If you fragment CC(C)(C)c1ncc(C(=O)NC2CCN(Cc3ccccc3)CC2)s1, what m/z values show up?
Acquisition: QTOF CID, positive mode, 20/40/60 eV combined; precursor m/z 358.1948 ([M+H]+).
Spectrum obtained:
# High
358.1957 [C20H28N3OS+]; 91.0546 [C7H7+]
# Mid
174.1281 [C12H16N+]; 168.0482 [C8H10NOS+]
# Low
140.0533 [C7H10NS+]; 83.9909 [C3H2NS+]
Ion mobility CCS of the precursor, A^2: 195.1
